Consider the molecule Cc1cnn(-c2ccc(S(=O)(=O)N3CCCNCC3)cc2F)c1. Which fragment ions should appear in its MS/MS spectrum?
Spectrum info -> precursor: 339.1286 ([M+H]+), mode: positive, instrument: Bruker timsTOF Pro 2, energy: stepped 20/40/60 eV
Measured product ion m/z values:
strong (>30%): 339.1294
medium (5-30%): 99.0920 175.0670 191.0619 177.0821
weak (<5%): 70.0654 239.0291 68.0497 85.0761 148.0562 108.0245 135.0355 163.0620
